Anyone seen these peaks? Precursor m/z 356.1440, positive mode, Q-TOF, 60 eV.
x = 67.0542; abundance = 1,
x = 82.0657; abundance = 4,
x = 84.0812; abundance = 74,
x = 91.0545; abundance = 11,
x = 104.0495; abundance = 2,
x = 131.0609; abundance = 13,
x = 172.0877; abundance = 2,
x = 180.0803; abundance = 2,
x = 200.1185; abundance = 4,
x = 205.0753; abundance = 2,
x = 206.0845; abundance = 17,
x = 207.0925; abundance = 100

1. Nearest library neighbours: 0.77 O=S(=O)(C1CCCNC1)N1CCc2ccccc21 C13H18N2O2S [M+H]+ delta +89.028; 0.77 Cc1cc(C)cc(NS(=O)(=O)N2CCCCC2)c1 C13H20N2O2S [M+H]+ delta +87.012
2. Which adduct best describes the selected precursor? [M+H]+
3. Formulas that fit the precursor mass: C10H21F4N3O6 (+0.2 ppm), C17H15F2N7 (+2.9 ppm), C19H21N3O2S (+3.6 ppm), C12H22FN3O8 (-6.7 ppm), C14H21F4N3OS (+7.3 ppm); 71 CHNOPSFCl formulas within 10 ppm
4. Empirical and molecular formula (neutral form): C19H21N3O2S
5. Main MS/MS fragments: 207.0925 C14H11N2+; 206.0845 C14H10N2+; 131.0609 C8H7N2+; 91.0545 C7H7+; 84.0812 C5H10N+
6. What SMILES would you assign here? O=S(=O)(N1CCCCC1)n1c(Cc2ccccc2)nc2ccccc21
7. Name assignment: 2-benzyl-1-(piperidine-1-sulfonyl)-1H-1,3-benzodiazole
